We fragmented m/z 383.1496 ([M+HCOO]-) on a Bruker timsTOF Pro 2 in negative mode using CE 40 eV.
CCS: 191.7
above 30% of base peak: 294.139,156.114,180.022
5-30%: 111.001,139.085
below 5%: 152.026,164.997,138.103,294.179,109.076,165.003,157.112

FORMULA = C16H23ClN4O2
SMILES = CC(NC(=O)N1CCCC(CNC(N)=O)C1)c1cccc(Cl)c1
